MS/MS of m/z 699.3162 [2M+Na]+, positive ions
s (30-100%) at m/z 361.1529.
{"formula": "C20H22N2O3", "precursor_ion": "C40H44N4NaO6+", "fragments": "361.1529 C20H22N2NaO3+", "instrument": "Bruker timsTOF Pro 2", "collision_energy": "20 eV", "ccs": "266.1"}
